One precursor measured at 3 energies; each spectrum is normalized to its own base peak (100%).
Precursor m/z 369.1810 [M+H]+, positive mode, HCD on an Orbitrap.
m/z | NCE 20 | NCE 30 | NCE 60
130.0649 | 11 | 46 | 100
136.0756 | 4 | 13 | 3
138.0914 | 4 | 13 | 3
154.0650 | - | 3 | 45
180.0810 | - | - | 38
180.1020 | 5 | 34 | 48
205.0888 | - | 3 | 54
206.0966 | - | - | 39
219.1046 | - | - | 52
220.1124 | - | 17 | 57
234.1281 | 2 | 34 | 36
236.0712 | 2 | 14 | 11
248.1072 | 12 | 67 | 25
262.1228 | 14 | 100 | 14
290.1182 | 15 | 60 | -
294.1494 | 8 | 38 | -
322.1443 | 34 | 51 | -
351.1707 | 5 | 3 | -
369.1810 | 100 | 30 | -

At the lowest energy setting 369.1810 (C21H25N2O4+) is the base peak; at the highest, 130.0649 (C9H8N+) is.
Composition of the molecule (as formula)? C21H24N2O4
What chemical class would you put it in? Vobasan alkaloids
Structure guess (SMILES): CC=C1C[N+](C)([O-])C2Cc3c([nH]c4ccccc34)C(=O)CC1C2C(=O)OC
